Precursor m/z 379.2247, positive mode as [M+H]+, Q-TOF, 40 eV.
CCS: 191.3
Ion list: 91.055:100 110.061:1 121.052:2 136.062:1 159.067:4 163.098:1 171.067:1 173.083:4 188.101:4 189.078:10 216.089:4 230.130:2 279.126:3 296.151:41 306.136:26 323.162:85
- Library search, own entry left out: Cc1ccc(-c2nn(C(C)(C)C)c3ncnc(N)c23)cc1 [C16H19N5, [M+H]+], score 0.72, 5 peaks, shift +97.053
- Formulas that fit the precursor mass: C15H31ClF4N4 (+0.2 ppm), C21H26N6O (+1.6 ppm), C10H29ClF2N10O (-2.2 ppm), C18H32F2N2O2S (+5.7 ppm), C20H33ClF2O2 (+9.8 ppm); 46 CHNOPSFCl formulas within 10 ppm
- Best-fit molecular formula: C21H26N6O
- Exercise: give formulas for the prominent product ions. 323.162 C17H19N6O+; 306.136 C17H16N5O+; 216.089 C10H10N5O+; 173.083 C9H9N4+; 159.067 C8H7N4+; 91.055 C7H7+
- Deduced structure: CC(C)(C)n1ncc2c(NCC3CC(=O)N(Cc4ccccc4)C3)ncnc21
- Proper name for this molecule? 1-benzyl-4-[({1-tert-butyl-1H-pyrazolo[3,4-d]pyrimidin-4-yl}amino)methyl]pyrrolidin-2-one
